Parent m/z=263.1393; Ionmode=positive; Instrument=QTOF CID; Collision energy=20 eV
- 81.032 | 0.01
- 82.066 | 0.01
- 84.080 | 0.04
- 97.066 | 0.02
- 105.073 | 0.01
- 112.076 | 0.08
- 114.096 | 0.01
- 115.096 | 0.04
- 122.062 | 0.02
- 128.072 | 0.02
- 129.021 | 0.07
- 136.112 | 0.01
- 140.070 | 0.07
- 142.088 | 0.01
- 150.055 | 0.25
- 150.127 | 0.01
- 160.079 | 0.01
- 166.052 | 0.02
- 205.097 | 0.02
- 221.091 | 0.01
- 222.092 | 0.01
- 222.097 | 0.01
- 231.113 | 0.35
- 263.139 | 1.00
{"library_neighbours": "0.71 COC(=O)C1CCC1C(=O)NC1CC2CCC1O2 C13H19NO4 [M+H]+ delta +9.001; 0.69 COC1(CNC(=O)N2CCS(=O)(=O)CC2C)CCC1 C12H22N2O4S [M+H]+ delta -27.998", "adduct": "[M+H-H2O]+", "neutral_mass": "280.1423", "candidate_formulas": "C14H20N2O4 (+1.0 ppm), C7H17F5N6 (-3.2 ppm), C12H25O5P (-4.9 ppm), C13H25ClO4 (-5.5 ppm); 18 CHNOPSFCl formulas within 10 ppm", "formula": "C14H20N2O4", "fragments": "231.113 C13H15N2O2+, 150.055 C8H8NO2+, 112.076 C6H10NO+", "groups": "amide; alcohol; methoxy; pyrrolidine", "smiles": "COC1CC(CO)N(C(=O)c2onc3c2CCCC3)C1"}
